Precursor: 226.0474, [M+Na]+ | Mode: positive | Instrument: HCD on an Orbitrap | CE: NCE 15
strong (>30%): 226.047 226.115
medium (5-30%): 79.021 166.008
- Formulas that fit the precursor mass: C11H9NO3 (-0.3 ppm), C9H11F2NS (+0.8 ppm), C6H10ClN5O (+3.9 ppm), C5H10N5O2P (+4.8 ppm); 5 CHNOPSFCl formulas within 5 ppm
- Candidate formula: C11H9NO3
